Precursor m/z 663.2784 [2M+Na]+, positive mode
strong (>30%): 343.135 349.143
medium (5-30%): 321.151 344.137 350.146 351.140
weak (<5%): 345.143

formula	C16H18F2N4O
instrument	Bruker timsTOF Pro 2
collision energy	40 eV
ccs	249.2
